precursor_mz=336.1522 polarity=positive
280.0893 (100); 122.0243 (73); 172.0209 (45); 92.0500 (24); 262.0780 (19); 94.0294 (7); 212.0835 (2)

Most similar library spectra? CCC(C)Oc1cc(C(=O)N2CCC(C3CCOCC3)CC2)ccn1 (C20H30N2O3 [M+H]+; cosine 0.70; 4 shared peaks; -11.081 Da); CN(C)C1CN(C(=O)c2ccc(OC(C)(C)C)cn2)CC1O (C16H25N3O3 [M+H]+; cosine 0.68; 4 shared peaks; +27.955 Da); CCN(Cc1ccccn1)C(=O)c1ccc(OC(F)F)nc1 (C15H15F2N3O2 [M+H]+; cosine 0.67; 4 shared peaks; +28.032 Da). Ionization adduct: [M+H]+. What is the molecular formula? C17H19F2N3O2. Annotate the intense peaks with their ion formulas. 280.0893 C13H12F2N3O2+; 172.0209 C7H4F2NO2+; 122.0243 C6H4NO2+; 92.0500 C6H6N+. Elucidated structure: CC(C)(C)N(Cc1ccccn1)C(=O)c1ccc(OC(F)F)nc1. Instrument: Bruker timsTOF Pro 2. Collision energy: stepped 20/40/60 eV. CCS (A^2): 178.1.
